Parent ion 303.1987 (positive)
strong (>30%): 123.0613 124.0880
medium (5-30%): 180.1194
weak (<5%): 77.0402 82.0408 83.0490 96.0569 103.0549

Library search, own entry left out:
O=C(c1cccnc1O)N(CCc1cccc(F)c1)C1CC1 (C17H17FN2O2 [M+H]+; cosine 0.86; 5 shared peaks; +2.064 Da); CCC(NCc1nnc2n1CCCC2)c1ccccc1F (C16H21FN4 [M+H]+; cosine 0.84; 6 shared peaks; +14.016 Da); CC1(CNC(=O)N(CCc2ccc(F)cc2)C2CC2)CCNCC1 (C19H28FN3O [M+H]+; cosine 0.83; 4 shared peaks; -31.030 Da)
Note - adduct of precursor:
[M+H]+
Formulas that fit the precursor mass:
C14H24F2N4O (-1.3 ppm), C17H23FN4 (+2.5 ppm), C9H22N10O2 (-4.3 ppm), C11H25F3N4O2 (-5.1 ppm), C16H27FO4 (+6.9 ppm); 10 CHNOPSFCl formulas within 10 ppm
Write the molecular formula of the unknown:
C17H23FN4
What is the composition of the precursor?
C17H24FN4+
Report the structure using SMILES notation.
Cc1ccc(F)c(CNC(C)(C)c2nnc3n2CCCC3)c1
Which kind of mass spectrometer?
Bruker timsTOF Pro 2
Which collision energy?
40 eV
Collision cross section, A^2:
167.9
